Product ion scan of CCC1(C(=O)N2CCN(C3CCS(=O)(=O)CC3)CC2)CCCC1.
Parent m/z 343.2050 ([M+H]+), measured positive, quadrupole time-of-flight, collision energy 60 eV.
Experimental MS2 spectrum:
TALL (>30%): 97.1018 [C7H13+]. MEDIUM (5-30%): 69.0708 [C5H9+], 133.0325 [C5H9O2S+]. SHORT (<5%): 67.0550 [C5H7+], 87.0922 [C4H11N2+], 125.1077 [C7H13N2+].
CCS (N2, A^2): 186.6
